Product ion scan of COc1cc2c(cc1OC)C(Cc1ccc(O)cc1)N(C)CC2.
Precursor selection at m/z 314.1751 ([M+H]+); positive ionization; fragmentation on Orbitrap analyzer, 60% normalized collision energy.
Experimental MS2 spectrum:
intense [30-100%]: 107.0490 [C7H7O+]
moderate [5-30%]: 44.0494 [C2H6N+] / 151.0755 [C9H11O2+] / 158.0722 [C11H10O+] / 145.0649 [C10H9O+] / 174.0680 [C11H10O2+]
faint [0-5%]: 121.0644 [C8H9O+] / 237.0910 [C16H13O2+] / 252.1151 [C17H16O2+] / 268.1090 [C17H16O3+] / 131.0490 [C9H7O+] / 117.0700 [C9H9+]
